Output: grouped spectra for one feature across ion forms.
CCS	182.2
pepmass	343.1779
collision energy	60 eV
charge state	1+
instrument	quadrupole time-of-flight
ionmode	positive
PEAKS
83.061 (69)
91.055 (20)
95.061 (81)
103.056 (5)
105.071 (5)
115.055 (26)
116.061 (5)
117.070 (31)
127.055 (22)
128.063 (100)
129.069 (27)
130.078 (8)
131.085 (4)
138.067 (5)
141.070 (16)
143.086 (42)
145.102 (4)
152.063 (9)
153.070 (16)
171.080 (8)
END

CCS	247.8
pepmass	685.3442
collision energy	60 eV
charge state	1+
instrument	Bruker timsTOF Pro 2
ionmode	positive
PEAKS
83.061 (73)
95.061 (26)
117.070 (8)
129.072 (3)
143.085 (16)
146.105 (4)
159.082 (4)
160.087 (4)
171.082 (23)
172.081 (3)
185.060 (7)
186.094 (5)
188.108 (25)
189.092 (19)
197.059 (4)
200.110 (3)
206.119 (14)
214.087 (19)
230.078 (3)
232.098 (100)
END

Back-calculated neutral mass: 342.1706 from 343.1779 as [M+H]+, 342.1685 from 685.3442 as [2M+H]+.
{"formula": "C18H22N4O3", "fragments": "from the [2M+H]+ precursor, 232.098 C13H14NO3+; 188.108 C12H14NO+; 171.082 C12H11O+; 95.061 C5H7N2+; 83.061 C4H7N2+", "smiles": "Cn1cc(CNC(=O)N2CCC(c3ccccc3C(=O)O)CC2)cn1"}
